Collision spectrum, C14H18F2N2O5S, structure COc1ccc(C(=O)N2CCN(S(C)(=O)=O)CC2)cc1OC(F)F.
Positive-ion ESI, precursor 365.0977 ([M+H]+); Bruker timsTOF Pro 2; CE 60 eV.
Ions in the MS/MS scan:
67.0541; 79 | 74.0150; 40 [C6H2+] | 75.0228; 109 [C6H3+] | 77.0385; 495 [C6H5+] | 82.0210; 53 | 92.0256; 97 [C6H4O+] | 95.0293; 869 | 95.0492; 277 [C6H7O+] | 97.0447; 196 | 108.0207; 127 | 110.0165; 961 | 123.0443; 462 [C7H7O2+] | 151.0395; 1000 [C8H7O3+] | 158.0173; 52 [C7H4F2O2+] | 173.0417; 225 | 201.0366; 903
Collision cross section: 178.1
